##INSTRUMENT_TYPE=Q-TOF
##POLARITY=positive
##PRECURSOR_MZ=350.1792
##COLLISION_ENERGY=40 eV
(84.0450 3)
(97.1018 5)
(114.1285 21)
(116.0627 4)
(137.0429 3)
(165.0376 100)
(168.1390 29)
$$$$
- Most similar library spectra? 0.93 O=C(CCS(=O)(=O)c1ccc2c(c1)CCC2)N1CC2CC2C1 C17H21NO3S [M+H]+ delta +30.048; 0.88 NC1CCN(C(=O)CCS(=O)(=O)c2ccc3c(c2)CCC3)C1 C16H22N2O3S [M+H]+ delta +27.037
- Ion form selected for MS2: [M+H]+
- Proposed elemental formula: C19H27NO3S
- Formula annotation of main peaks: 168.1390 C10H18NO+, 165.0376 C9H9OS+, 116.0627 C9H8+, 114.1285 C7H16N+, 97.1018 C7H13+
- what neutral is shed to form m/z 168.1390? C9H10O2S
- Functional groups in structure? amide, sulfone, benzene ring, pyrrolidine
- Structure, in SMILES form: CC(C)C1CCCN1C(=O)CCS(=O)(=O)c1ccc2c(c1)CCC2
